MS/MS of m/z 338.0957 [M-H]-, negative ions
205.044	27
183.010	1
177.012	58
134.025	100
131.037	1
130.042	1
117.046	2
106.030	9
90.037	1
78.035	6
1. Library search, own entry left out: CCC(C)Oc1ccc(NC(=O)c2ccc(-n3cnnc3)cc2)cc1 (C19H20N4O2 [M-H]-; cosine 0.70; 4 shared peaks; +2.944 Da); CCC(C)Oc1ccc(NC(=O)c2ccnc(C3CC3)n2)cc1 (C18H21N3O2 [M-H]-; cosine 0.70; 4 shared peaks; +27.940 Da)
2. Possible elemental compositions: C10H13N9O5 (-2.9 ppm), C18H17N3O2S (-3.5 ppm), C14H13N9S (+4.5 ppm), C11H22F4NO2PS (-4.5 ppm), C9H18ClN7O5 (-8.3 ppm); 74 CHNOPSFCl formulas within 10 ppm
3. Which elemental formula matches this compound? C18H17N3O2S
4. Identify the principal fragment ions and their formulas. 205.044 C10H9N2OS-; 177.012 C8H5N2OS-; 134.025 C7H4NO2-; 106.030 C6H4NO-; 78.035 C5H4N-
5. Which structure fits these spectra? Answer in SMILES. CC(=O)Nc1ccc(Oc2ncnc3sc4c(c23)CCCC4)cc1
6. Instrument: Bruker timsTOF Pro 2
7. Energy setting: 60 eV
8. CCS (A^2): 191.7
